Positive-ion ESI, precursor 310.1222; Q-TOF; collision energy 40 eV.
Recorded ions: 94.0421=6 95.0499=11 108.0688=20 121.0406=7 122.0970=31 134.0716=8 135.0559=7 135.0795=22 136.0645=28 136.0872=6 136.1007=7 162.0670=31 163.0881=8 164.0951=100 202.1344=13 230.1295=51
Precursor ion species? [M+H]+
Exact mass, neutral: 309.1147
Which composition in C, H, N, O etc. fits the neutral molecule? C14H19N3O3S
Which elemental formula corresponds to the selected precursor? C14H20N3O3S+
Which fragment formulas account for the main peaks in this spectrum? 230.1295 C13H16N3O+, 202.1344 C12H16N3+, 162.0670 C8H8N3O+, 136.0872 C7H10N3+, 134.0716 C7H8N3+, 108.0688 C6H8N2+, 95.0499 C6H7O+
How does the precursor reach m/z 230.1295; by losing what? CH4O2S
From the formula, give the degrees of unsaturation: 7
Molecular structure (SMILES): CS(=O)(=O)C1(C(=O)Nc2cnc(C3CC3)nc2)CCCC1
